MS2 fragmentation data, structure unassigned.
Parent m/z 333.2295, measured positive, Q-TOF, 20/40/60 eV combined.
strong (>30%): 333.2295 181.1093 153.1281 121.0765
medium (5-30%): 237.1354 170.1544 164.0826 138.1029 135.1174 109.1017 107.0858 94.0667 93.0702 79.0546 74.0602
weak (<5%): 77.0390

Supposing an [M+H]+ ion, M works out to 333.2295 - 1.0073 = 332.2222 Da.
Candidates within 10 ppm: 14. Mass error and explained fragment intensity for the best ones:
C15H29FN4O3 -0.4 ppm, 42%
C18H28N4O2 +3.0 ppm, 98%
C13H29ClN8 +5.6 ppm, 52%
C15H32N4O2S -7.1 ppm, 41%
C11H25FN10O +7.6 ppm, 89%
C18H28N4O2 (+3.0 ppm, RDBE 7) gives the best fit to the product ions.
The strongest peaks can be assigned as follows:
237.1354 C11H17N4O2+, loss of C7H12
181.1093 C8H13N4O+, loss of C10H16O
170.1544 C10H20NO+, loss of C8H9N3O
164.0826 C8H10N3O+, loss of C10H19NO
153.1281 C10H17O+, loss of C8H12N4O
135.1174 C10H15+, loss of C8H14N4O2
121.0765 C7H9N2+, loss of C11H20N2O2
93.0702 C7H9+, loss of C11H20N4O2
74.0602 C3H8NO+, loss of C15H21N3O
Which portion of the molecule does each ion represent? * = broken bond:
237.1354 *OCCC(*)NC(=O)NC1CCc2[nH]ncc2C1
181.1093 *NC(=O)NC1CCc2[nH]ncc2C1
170.1544 *NC1CCOC2(CCCCC2)C1
164.0826 *C(=O)NC1CCc2[nH]ncc2C1
All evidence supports C18H28N4O2 with the connectivity O=C(NC1CCc2[nH]ncc2C1)NC1CCOC2(CCCCC2)C1.
